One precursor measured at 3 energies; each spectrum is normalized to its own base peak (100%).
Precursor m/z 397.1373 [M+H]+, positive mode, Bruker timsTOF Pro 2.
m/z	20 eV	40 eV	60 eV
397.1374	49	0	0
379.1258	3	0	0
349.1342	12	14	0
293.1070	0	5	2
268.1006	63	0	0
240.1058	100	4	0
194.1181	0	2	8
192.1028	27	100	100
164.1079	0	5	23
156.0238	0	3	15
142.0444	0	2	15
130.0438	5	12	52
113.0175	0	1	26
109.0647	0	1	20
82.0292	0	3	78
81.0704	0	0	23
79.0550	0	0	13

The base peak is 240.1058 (C12H18NO2S+) when the collision energy is low and 192.1028 (C11H14NO2+) when it is high.
Formula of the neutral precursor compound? C17H24N4O3S2
Molecule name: 2-(1,3-dioxo-octahydro-1H-isoindol-2-yl)-N-(5-ethyl-1,3,4-thiadiazol-2-yl)-4-(methylsulfanyl)butanamide
What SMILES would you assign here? CCc1nnc(NC(=O)C(CCSC)N2C(=O)C3CCCCC3C2=O)s1
